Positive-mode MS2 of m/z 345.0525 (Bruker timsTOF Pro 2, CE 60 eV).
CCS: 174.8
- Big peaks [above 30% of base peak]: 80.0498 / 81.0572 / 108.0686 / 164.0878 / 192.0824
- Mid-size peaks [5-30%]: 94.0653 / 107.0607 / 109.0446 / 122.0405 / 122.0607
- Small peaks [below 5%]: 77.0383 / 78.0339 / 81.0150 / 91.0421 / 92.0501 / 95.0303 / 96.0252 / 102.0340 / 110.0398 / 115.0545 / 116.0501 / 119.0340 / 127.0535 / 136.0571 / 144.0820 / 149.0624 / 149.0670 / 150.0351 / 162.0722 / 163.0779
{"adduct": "[M+H]+", "fragments": "108.0686 C6H8N2+; 107.0607 C6H7N2+; 94.0653 C6H8N+", "formula": "C14H11F3N2O3S", "rdbe": "9", "smiles": "CC(=O)Nc1cccc(NS(=O)(=O)c2ccc(F)c(F)c2F)c1", "name": "N-[3-(2,3,4-trifluorobenzenesulfonamido)phenyl]acetamide"}
